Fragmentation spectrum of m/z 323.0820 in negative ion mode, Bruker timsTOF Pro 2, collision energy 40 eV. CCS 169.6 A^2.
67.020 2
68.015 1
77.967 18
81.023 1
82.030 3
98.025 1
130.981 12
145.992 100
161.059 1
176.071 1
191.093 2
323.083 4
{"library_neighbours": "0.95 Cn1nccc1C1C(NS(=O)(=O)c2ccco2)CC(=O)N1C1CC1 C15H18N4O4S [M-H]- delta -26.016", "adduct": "[M-H]-", "formula": "C13H16N4O4S", "fragments": "145.992 C4H4NO3S-, 130.981 C4H3O3S-, 82.030 C4H4NO-, 77.967 NO2S-", "rdbe": "8", "smiles": "CN1C(=O)CC(NS(=O)(=O)c2ccco2)C1c1ccnn1C"}
